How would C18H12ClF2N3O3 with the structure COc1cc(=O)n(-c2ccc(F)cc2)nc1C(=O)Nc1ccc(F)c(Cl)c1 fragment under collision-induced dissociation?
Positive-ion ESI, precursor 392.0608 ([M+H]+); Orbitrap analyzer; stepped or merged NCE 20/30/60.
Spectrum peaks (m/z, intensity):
123.0349 100
247.0513 100 C12H8FN2O3+
265.0618 97
392.0607 74 C18H13ClF2N3O3+
113.0393 29
144.0007 15
112.0552 3 C6H7FN+
75.0226 3 C6H3+
110.0233 3 C5H4NO2+
51.0227 3
221.0728 3
